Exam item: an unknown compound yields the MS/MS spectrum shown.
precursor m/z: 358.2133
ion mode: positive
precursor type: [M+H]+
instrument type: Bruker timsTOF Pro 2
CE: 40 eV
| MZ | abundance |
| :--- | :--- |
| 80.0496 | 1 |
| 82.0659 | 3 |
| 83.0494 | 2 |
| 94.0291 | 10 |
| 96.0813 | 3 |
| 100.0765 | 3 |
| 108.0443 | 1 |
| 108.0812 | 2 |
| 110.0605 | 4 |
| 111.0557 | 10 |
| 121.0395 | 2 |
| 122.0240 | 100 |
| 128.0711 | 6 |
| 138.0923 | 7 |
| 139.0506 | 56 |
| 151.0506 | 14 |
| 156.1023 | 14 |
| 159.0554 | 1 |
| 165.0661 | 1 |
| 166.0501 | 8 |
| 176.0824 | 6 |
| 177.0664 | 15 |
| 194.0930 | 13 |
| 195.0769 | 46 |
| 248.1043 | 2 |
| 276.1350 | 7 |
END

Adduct [M+H]+ -> M = 358.2133 - 1.0073 = 357.2060 Da
10 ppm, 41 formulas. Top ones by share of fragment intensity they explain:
C17H28FN3O4 -1.0 ppm, 90%
C20H27N3O3 +2.2 ppm, 99%
C14H28N7O2P +5.1 ppm, 99%
C17H31N3O3S -7.2 ppm, 90%
Parsimony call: C20H27N3O3 (+2.2 ppm, RDBE 9) beats C14H28N7O2P, which covers the fragments equally but needs more heteroatom kinds.
Main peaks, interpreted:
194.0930 C9H12N3O2+, loss of C11H16O
177.0664 C9H9N2O2+, loss of C11H19NO
151.0506 C7H7N2O2+, loss of C13H21NO
139.0506 C6H7N2O2+, loss of C14H21NO
122.0240 C6H4NO2+, loss of C14H24N2O
Spectrum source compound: O=C(NC1CN(C(=O)c2ccnc(OC3CCCCC3)c2)C1)C1CCC1, C20H27N3O3.
